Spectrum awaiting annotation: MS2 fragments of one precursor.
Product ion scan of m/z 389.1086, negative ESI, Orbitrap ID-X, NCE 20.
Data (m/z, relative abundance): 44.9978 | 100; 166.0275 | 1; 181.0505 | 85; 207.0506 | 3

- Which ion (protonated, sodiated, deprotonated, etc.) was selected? [M+HCOO]-
- Molecular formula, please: C15H20O9
- Identity: Methyl vanillate glucoside
- Suggested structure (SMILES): COC(=O)c1ccc(OC2OC(CO)C(O)C(O)C2O)c(OC)c1
